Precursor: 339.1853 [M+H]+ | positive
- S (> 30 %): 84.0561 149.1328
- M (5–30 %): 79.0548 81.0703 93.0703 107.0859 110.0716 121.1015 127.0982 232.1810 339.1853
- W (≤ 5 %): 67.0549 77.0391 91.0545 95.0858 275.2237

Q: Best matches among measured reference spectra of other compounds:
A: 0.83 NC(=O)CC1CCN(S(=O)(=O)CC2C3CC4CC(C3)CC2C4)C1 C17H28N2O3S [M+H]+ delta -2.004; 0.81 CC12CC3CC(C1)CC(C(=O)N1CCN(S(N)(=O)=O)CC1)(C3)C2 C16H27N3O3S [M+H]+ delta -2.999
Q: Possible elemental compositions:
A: C24H22N2 (-0.8 ppm), C16H26N4O2S (+1.1 ppm), C11H27ClN8S (+3.6 ppm); 35 CHNOPSFCl formulas within 10 ppm
Q: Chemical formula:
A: C16H26N4O2S
Q: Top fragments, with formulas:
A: 149.1328 C11H17+; 110.0716 C5H8N3+; 107.0859 C8H11+; 93.0703 C7H9+; 84.0561 C3H6N3+
Q: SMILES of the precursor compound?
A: C12CC3CC(C1)CC(CS(=O)(=O)NC(C)c1nncn1C)(C3)C2
Q: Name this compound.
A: 1-(adamantan-1-yl)-N-[1-(4-methyl-4H-1,2,4-triazol-3-yl)ethyl]methanesulfonamide
Q: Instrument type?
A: Bruker timsTOF Pro 2
Q: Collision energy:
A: 40 eV
Q: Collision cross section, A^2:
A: 184.7
